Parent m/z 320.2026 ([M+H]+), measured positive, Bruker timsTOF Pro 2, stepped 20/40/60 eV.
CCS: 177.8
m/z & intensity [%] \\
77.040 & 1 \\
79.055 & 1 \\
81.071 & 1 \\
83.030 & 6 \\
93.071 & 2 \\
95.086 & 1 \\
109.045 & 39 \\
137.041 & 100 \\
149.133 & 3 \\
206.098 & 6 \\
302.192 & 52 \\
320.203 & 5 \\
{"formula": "C19H26FNO2", "smiles": "Cc1ccc(C(=O)N2CCCC2C2CC(C)CCC2O)cc1F"}
